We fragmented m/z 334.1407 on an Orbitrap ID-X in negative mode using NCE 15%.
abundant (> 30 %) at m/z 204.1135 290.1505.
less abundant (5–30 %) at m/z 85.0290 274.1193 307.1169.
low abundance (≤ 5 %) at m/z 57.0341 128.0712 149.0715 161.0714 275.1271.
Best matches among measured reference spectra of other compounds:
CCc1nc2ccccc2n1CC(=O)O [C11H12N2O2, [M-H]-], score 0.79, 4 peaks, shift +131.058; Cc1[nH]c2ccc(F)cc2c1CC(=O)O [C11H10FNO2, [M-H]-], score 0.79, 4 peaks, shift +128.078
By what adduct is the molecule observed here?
[M-H]-
Possible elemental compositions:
C14H23F2N3O2S (+0.2 ppm), C16H21N3O5 (-0.4 ppm), C19H26ClNS (+1.6 ppm); 21 CHNOPSFCl formulas within 5 ppm
Anyone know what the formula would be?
C16H21N3O5
Main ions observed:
307.1169 C14H17N3O5-; 290.1505 C15H20N3O3-; 204.1135 C11H14N3O-
Any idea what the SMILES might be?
COC(C)(C(=O)O)C(=O)N1CCN(c2ccc(C(N)=O)cc2)CC1
